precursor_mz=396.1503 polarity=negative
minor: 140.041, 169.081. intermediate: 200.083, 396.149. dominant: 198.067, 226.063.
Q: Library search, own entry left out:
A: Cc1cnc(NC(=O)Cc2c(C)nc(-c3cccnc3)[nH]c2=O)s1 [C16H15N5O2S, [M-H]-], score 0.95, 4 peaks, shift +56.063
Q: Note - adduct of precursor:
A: [M-H]-
Q: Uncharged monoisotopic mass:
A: 397.1572
Q: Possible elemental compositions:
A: C20H23N5O2S (+0.8 ppm), C12H24F5N5O2S (+1.2 ppm), C11H26F3N5O5S (-7.8 ppm), C15H29ClFN5S2 (+9.8 ppm); 108 CHNOPSFCl formulas within 10 ppm
Q: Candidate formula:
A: C20H23N5O2S
Q: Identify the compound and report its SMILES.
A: s1c(NC(=O)Cc2c(C)nc(-c3cccnc3)[nH]c2=O)nc(CCC)c1CC
Q: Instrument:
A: Bruker timsTOF Pro 2
Q: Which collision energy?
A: 20/40/60 eV combined
Q: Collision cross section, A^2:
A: 206.1
